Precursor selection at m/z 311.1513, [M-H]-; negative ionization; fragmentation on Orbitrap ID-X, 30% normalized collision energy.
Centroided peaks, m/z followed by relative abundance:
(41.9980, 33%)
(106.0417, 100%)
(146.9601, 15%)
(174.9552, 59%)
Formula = C17H20N4O2
Smiles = CCOc1ccc(CC(=O)NC2CN(c3cnccn3)C2)cc1
